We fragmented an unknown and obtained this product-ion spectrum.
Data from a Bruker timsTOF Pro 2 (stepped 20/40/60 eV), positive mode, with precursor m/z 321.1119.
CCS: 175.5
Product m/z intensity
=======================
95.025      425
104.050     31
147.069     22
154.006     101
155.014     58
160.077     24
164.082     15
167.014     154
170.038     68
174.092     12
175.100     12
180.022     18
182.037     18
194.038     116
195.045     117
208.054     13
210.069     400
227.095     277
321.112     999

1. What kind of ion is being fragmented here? [M+H]+
2. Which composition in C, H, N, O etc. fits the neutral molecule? C15H17ClN4O2
3. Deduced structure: COc1ccc(Cl)cc1N1CCC(NC(=O)c2cn[nH]c2)C1
4. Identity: N-[1-(5-chloro-2-methoxyphenyl)pyrrolidin-3-yl]-1H-pyrazole-4-carboxamide
